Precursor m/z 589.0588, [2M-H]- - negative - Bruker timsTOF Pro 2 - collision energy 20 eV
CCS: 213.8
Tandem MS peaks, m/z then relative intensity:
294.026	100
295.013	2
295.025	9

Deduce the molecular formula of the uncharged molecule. C10H11F2NO5S.
